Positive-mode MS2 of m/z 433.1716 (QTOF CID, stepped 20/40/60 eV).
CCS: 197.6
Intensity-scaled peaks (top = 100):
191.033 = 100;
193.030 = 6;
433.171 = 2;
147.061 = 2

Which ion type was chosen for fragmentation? [M+H]+. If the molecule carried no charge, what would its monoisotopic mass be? 432.1631. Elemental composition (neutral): C21H25FN4O3S. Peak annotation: 191.033 C11H8FS+. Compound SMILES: CC(=O)NCC(=O)NCC(=O)N1CCN(Cc2ccc(-c3ccccc3F)s2)CC1. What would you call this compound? 2-acetamido-N-[2-(4-{[5-(2-fluorophenyl)thiophen-2-yl]methyl}piperazin-1-yl)-2-oxoethyl]acetamide.
